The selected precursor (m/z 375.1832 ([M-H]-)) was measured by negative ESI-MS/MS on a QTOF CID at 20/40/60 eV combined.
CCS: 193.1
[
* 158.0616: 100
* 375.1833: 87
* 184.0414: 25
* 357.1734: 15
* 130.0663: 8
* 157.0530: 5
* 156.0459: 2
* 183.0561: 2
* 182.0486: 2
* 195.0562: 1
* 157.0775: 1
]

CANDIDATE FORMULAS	C22H24N4O2 (+1.5 ppm), C16H31F3O4S (+2.6 ppm), C11H30ClFN8OS (-8.3 ppm), C18H20N10 (+8.6 ppm), C14H25FN6O5 (+9.1 ppm); 71 CHNOPSFCl formulas within 10 ppm
FORMULA	C22H24N4O2
GROUPS	amide; benzene ring; pyridine; piperidine
SMILES	O=C(Cc1cc2ccccc2[nH]c1=O)NCC1CCN(c2ccncc2)CC1
